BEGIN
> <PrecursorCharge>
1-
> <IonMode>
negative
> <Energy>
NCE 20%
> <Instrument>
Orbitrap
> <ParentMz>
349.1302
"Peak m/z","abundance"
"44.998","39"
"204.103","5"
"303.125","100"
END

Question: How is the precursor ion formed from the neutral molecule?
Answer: [M+HCOO]-
Question: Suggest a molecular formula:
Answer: C18H16N4O
Question: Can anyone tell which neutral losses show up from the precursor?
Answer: CH2O2 (formic acid from the adduct) to 303.125
Question: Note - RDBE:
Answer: 13
Question: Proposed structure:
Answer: Cn1cnc2cc(CNC(=O)c3ccc4cc[nH]c4c3)ccc21
Question: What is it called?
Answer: N-[(1-METHYL-1H-1,3-BENZODIAZOL-5-YL)METHYL]-1H-INDOLE-6-CARBOXAMIDE
